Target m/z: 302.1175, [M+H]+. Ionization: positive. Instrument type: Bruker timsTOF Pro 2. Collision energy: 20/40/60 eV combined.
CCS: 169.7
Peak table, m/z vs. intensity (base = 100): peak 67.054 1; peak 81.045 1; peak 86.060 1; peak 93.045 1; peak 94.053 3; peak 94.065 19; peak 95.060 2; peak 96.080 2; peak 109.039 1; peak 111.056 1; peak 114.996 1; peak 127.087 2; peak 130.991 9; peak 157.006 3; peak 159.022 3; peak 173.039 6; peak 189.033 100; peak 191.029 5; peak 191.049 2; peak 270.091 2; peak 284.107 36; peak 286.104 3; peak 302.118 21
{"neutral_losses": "H2O (water) to 284.107", "formula": "C12H19N3O4S", "smiles": "COCCn1cc(S(=O)(=O)N2CC(O)C3(CC3)C2)cn1", "name": "5-{[1-(2-methoxyethyl)-1H-pyrazol-4-yl]sulfonyl}-5-azaspiro[2.4]heptan-7-ol"}
